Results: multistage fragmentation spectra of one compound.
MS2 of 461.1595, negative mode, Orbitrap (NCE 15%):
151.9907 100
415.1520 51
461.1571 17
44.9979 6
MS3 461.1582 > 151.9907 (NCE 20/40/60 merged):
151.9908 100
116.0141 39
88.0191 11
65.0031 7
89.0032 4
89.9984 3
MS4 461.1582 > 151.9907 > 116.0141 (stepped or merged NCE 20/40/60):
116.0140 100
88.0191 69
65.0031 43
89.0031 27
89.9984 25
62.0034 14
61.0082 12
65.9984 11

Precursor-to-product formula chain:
C22H26ClN4O5- -(C15H23N3O4)-> C7H3ClNO- -(ClH)-> C7H2NO-
1. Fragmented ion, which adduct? [M+HCOO]-
2. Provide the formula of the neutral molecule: C21H25ClN4O3
3. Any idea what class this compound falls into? Benzenoids / Phenol ethers
4. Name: Androgen receptor antagonist 1
5. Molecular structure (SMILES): c1(Cl)cc(OC2C(C)(C)C(NC(=O)c3cnn(CCO)c3)C2(C)C)ccc1C#N
